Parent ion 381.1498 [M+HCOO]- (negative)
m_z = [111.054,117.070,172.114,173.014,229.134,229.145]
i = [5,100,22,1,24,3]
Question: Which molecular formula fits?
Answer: C17H24N2O3S
Question: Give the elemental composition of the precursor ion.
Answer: C18H25N2O5S-
Question: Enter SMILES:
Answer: CN(CCS(C)(=O)=O)C(=O)NCC1CC12CCc1ccccc12
Question: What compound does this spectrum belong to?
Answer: 1-({2',3'-dihydrospiro[cyclopropane-1,1'-inden]-3-yl}methyl)-3-(2-methanesulfonylethyl)-3-methylurea
Question: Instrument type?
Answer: Bruker timsTOF Pro 2
Question: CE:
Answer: 40 eV
Question: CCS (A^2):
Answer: 191.3
